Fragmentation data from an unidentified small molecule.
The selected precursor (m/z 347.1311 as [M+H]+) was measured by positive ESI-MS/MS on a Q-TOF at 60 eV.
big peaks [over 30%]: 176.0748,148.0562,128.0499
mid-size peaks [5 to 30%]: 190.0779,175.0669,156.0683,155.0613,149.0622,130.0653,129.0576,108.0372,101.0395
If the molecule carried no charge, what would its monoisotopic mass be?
346.1230
Precursor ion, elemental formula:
C20H16FN4O+
Fragment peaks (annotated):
176.0748 C10H9FN2+; 175.0669 C10H8FN2+; 156.0683 C10H8N2+; 130.0653 C9H8N+; 128.0499 C9H6N+
Annotate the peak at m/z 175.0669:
C10H8FN2+
From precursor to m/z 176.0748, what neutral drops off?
C10H7N2O
Formula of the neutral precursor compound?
C20H15FN4O
Number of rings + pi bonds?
15
Annotated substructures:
amide, benzene ring, pyridine, imidazole, aryl fluoride
Any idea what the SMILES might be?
n1cc(C(=O)NCc2ccc(-n3ccnc3)c(F)c2)c2ccccc2c1
